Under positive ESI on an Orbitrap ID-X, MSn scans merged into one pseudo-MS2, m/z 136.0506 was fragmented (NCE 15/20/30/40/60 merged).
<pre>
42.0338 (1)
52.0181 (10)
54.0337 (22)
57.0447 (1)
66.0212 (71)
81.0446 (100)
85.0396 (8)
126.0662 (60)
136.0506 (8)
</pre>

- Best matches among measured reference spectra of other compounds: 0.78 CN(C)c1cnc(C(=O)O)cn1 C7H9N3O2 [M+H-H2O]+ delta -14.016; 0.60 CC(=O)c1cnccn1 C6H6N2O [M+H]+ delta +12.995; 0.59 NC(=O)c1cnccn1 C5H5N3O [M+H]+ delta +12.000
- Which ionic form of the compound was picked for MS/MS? [M+H-H2O]+
- Candidate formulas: C6H7N3O2 (+0.4 ppm)
- Provide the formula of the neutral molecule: C6H7N3O2
- Which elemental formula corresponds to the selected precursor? C6H6N3O+
- Fragmentation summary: 81.0446 C4H5N2+
- Structure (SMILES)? CNc1cnc(C(=O)O)cn1
